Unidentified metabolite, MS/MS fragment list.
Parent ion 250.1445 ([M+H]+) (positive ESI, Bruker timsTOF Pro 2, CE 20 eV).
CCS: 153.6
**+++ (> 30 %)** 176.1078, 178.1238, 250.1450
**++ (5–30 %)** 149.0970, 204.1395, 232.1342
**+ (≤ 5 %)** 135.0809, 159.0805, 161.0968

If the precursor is [M+H]+, then M = 250.1445 - 1.0073 = 249.1372 Da.
Mass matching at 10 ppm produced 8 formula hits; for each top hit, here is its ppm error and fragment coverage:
C14H19NO3 +2.9 ppm, 99%
C9H20ClN5O +6.4 ppm, 88%
C8H20N5O2P +7.1 ppm, 84%
Fragment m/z 204.1395 (C13H18NO+) is derivable from C14H19NO3 only; C9H20ClN5O lacks the atoms for it.
Note: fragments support C14H19NO3 best. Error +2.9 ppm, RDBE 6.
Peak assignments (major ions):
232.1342 C14H18NO2+, loss of water (H2O)
204.1395 C13H18NO+, loss of CH2O2
178.1238 C11H16NO+, loss of C3H4O2
176.1078 C11H14NO+, loss of C3H6O2 (methyl acetate or propionic acid)
161.0968 C11H13O+, loss of C3H7NO2
149.0970 C10H13O+, loss of C4H7NO2
Bond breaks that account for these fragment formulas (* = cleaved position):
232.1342 *C(C)C(=O)N1CCc2cccc(OC)c2CC1
204.1395 *c1cccc2c1CCN(C(=O)C(*)C)CC2
178.1238 *N1CCc2cccc(OC)c2CC1
176.1078 *N1CCc2cccc(OC)c2CC1
Note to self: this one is COc1cccc2c1CCN(C(=O)C(C)O)CC2, C14H19NO3.
